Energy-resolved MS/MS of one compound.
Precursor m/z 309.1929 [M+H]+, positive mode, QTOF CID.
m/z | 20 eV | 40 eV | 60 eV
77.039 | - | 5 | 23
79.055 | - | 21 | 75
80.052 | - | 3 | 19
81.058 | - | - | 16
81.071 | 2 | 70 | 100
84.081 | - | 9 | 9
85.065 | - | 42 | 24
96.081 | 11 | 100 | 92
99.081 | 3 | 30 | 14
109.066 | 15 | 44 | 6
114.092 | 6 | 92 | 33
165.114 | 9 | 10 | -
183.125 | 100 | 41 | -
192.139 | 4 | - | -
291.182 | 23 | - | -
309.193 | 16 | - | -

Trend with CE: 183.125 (C8H15N4O+) dominant early, 81.071 (C6H9+) dominant late.
{"fragments": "291.182 C15H23N4O2+; 183.125 C8H15N4O+; 165.114 C8H13N4+; 114.092 C6H12NO+; 109.066 C7H9O+; 99.081 C6H11O+; 96.081 C6H10N+; 85.065 C5H9O+", "formula": "C15H24N4O3", "smiles": "n1nccn1CC1(O)CCCN(C(=O)C2(O)CCCCC2)C1", "name": "1-(1-hydroxycyclohexanecarbonyl)-3-[(1H-1,2,3-triazol-1-yl)methyl]piperidin-3-ol"}
